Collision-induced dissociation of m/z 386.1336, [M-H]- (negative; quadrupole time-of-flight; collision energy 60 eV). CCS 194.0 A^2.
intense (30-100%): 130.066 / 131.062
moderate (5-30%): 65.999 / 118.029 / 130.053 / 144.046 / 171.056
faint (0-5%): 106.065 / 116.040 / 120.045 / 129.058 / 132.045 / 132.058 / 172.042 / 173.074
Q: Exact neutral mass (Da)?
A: 387.1394
Q: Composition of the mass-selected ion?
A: C20H18F2N3O3-
Q: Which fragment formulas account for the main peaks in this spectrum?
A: 171.056 C10H7N2O-, 144.046 C9H6NO-, 131.062 C8H7N2-, 130.066 C9H8N-, 65.999 C3NO-
Q: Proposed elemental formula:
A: C20H19F2N3O3
Q: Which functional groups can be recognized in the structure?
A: amide, benzene ring, pyrazole
Q: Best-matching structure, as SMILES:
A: Cc1ccc(-n2[nH]c(C(=O)NCc3cccc(OCC(F)F)c3)cc2=O)cc1
Q: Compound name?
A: N-{[3-(2,2-difluoroethoxy)phenyl]methyl}-1-(4-methylphenyl)-5-oxo-2,5-dihydro-1H-pyrazole-3-carboxamide
